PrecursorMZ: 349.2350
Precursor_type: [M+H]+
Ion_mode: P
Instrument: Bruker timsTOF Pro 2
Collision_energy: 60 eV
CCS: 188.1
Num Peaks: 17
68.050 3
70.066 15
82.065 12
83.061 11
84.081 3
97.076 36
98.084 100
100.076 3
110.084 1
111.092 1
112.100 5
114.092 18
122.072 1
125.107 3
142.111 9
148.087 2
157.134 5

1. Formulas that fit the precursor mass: C17H28N6O2 (+1.0 ppm), C16H33ClN4O2 (-4.3 ppm), C16H32N2O6 (+4.8 ppm), C19H34F2OS (-6.1 ppm); 22 CHNOPSFCl formulas within 10 ppm
2. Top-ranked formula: C17H28N6O2
3. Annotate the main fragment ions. 114.092 C6H12NO+, 98.084 C5H10N2+, 97.076 C5H9N2+
4. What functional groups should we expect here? amide, methoxy, tertiary amine, piperazine
5. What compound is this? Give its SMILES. COCCN1CCN(CC(=O)N2CCN(c3cnccn3)CC2)CC1
